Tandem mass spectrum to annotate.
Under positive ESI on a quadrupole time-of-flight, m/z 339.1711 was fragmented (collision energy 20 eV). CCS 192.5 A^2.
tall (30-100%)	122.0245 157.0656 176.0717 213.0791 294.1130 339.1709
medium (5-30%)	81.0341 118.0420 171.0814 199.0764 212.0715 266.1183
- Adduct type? [M+H]+
- What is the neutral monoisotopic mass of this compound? 338.1630
- Looking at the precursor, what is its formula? C20H23N2O3+
- Can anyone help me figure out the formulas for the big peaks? 294.1130 C18H16NO3+; 213.0791 C13H11NO2+; 212.0715 C13H10NO2+; 176.0717 C10H10NO2+; 122.0245 C6H4NO2+
- What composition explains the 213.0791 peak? C13H11NO2+
- Losses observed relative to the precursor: C2H7N (dimethylamine or ethylamine) to 294.1130
- what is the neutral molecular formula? C20H22N2O3
- Sum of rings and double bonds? 11
- Can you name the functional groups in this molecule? amide; tertiary amine; benzene ring; furan
- Inferred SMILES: CN(C)Cc1ccc(C(=O)N(Cc2ccco2)Cc2ccco2)cc1
